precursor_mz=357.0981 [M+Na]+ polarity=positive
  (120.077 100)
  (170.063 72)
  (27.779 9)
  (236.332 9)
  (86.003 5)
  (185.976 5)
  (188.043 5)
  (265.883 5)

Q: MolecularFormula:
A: C17H19ClN2O3
Q: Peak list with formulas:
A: 185.976 C10HClNO+; 120.077 C6H11NNa+
Q: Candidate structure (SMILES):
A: Cc1nc(CN2CCCCC2C(=O)O)oc1-c1ccc(Cl)cc1
Q: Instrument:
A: Bruker timsTOF Pro 2
Q: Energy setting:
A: 40 eV
Q: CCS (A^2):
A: 189.8
